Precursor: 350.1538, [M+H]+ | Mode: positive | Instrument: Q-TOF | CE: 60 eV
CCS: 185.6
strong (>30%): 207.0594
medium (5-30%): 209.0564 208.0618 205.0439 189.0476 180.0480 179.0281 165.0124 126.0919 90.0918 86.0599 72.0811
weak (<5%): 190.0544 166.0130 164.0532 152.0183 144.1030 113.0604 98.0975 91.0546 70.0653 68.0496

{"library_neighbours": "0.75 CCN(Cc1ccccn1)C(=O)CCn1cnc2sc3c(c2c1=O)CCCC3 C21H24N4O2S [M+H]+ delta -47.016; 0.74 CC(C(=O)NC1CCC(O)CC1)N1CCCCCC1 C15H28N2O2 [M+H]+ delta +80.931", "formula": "C17H23N3O3S", "smiles": "CC(CO)N(C)C(=O)CCn1cnc2sc3c(c2c1=O)CCCC3"}
